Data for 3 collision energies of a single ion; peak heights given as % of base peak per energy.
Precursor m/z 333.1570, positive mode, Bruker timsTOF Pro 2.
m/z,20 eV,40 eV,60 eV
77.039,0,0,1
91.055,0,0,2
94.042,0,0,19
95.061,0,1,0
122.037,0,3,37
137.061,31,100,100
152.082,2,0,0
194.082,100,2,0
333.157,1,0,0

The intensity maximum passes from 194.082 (C10H12NO3+) at low energy to 137.061 (C8H9O2+) at high energy.
Adduct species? [M+H]+
Major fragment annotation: 194.082 C10H12NO3+, 137.061 C8H9O2+, 122.037 C5H4N3O+
Empirical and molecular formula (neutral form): C16H20N4O4
Proposed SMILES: c1c(CNC(=O)Cn2cc(C)cn2)ccc(OCC(N)=O)c1OC
Which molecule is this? 2-(2-methoxy-4-{[2-(4-methyl-1H-pyrazol-1-yl)acetamido]methyl}phenoxy)acetamide
